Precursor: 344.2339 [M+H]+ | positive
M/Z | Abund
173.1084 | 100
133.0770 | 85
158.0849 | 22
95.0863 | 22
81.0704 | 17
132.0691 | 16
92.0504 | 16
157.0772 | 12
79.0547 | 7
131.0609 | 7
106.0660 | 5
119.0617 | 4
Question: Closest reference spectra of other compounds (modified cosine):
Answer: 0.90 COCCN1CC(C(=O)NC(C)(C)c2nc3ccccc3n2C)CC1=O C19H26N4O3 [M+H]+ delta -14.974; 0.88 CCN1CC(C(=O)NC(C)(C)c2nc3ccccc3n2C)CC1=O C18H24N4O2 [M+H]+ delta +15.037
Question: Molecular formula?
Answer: C20H29N3O2
Question: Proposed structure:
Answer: COC1CCCC(CC(=O)NC(C)(C)c2nc3ccccc3n2C)C1
Question: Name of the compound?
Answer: 2-(3-methoxycyclohexyl)-N-[2-(1-methyl-1H-1,3-benzodiazol-2-yl)propan-2-yl]acetamide
Question: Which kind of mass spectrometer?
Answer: Bruker timsTOF Pro 2
Question: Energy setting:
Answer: 60 eV
Question: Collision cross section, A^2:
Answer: 182.9
